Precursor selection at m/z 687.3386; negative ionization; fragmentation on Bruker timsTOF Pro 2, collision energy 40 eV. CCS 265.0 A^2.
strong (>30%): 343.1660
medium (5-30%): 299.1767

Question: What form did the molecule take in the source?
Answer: [2M-H]-
Question: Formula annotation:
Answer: C19H24N2O4
Question: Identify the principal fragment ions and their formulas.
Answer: 343.1660 C19H23N2O4-; 299.1767 C18H23N2O2-
Question: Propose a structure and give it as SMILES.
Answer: O=C(NC1(C(=O)O)CCC1)c1ccc(CNC(=O)C2CCCC2)cc1
